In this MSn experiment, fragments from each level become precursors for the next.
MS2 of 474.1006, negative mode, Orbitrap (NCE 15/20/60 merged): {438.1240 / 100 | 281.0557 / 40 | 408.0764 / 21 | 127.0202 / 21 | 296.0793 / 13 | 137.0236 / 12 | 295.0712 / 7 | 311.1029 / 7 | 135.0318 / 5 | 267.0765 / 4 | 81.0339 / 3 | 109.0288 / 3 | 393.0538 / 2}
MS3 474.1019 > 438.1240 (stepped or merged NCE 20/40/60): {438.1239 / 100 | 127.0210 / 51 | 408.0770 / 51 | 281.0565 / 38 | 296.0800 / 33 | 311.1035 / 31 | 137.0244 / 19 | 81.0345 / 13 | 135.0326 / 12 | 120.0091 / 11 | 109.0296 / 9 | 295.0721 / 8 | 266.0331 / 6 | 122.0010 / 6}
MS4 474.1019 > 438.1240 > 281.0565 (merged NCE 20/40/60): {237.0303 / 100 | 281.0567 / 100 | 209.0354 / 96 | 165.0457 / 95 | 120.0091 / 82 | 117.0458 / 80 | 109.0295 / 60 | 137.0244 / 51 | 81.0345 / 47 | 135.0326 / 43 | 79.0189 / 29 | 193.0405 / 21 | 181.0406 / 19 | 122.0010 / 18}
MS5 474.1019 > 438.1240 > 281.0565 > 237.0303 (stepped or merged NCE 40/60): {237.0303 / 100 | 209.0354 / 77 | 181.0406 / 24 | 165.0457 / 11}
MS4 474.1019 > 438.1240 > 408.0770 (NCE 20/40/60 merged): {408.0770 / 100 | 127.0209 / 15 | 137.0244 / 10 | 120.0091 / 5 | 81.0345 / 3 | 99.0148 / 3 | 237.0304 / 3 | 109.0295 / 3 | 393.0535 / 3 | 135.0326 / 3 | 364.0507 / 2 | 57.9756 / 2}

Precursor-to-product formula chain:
C21H21ClN5O4S- -(ClH)-> C21H20N5O4S- -(C2H6)-> C19H14N5O4S-
Adduct	[M+Cl]-
Formula	C21H21N5O4S
Smiles	CCc1nnc2sc(-c3ccc(NC(=O)c4cc(OC)c(OC)c(OC)c4)cc3)nn12
